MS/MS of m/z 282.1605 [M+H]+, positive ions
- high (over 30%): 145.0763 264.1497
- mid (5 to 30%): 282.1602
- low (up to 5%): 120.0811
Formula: C17H19N3O
Smiles: Cc1ccc(CO)cc1NCc1cn2c(C)cccc2n1
Instrument: Bruker timsTOF Pro 2
Collision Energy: 20 eV
Ccs: 166.0
